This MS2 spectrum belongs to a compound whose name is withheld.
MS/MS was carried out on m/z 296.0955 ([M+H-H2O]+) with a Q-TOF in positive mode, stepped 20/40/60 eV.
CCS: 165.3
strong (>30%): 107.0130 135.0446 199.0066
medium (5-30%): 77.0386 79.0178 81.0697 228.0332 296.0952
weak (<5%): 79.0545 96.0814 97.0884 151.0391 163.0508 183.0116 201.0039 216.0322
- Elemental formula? C14H19NO5S
- Exam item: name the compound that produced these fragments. N-{[(1S,2R)-2-hydroxycyclopentyl]methyl}-2,3-dihydro-1,4-benzodioxine-5-sulfonamide
- Annotation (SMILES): O=S(=O)(NCC1CCCC1O)c1cccc2c1OCCO2
